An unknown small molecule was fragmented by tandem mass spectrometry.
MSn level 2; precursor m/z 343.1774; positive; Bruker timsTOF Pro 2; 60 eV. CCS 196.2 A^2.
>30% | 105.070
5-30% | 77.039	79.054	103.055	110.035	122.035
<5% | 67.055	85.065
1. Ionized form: [M+H]+
2. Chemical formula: C18H22N4O3
3. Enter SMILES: Cc1ccccc1CNC(=O)C(=O)Nc1cnn(CC2CCCO2)c1
